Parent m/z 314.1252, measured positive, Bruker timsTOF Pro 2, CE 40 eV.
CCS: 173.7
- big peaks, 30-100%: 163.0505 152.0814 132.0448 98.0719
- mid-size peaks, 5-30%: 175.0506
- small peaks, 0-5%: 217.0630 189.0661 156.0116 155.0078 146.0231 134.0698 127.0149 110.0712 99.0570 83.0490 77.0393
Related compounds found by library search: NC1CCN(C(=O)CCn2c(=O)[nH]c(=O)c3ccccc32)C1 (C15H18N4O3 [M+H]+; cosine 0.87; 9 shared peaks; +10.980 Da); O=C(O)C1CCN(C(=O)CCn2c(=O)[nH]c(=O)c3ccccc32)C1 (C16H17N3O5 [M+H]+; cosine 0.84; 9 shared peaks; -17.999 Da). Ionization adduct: [M+H]+. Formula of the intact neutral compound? C15H15N5O3. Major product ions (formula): 175.0506 C9H7N2O2+; 163.0505 C8H7N2O2+; 152.0814 C7H10N3O+; 146.0231 C8H4NO2+; 98.0719 C4H8N3+. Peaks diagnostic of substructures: 77.0393 = phenyl. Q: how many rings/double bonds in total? 11. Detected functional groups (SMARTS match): amide, benzene ring, pyrazole, pyrimidine. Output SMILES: Cn1nccc1NC(=O)CCn1c(=O)[nH]c(=O)c2ccccc21.
